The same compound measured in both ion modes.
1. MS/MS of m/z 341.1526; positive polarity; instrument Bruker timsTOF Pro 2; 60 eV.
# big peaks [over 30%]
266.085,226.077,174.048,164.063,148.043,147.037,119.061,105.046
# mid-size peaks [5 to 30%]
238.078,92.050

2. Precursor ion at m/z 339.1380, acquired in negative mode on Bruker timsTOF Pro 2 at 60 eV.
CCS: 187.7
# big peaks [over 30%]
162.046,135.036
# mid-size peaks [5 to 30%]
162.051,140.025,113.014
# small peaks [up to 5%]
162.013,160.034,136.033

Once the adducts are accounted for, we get 340.1453 from 341.1526 as [M+H]+, 340.1453 from 339.1380 as [M-H]-.
{"formula": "C17H17FN6O", "fragments": "from the [M-H]- precursor, 162.046 C8H5FN3-; 140.025 C8H2N3-", "name": "(4R,5R)-4-[(6-fluoroquinazolin-4-yl)amino]-1-methyl-5-(1-methyl-1H-pyrazol-5-yl)pyrrolidin-2-one", "smiles": "CN1C(=O)CC(Nc2ncnc3ccc(F)cc23)C1c1ccnn1C"}
